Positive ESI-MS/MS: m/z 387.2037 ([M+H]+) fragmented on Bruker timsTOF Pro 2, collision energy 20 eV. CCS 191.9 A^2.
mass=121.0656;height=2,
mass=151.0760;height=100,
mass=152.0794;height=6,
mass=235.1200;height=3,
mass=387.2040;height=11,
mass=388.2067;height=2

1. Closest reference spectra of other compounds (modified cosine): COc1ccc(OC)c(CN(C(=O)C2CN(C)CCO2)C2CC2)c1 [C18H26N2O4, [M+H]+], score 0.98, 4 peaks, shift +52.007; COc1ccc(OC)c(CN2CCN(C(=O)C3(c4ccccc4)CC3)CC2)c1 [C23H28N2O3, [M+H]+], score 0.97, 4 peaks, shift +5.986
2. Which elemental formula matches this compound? C20H26N4O4
3. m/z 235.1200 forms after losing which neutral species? C9H12O2
4. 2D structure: COc1ccc(CN(CCO)Cc2nc(N)c3c(C)c(C)oc3n2)c(OC)c1
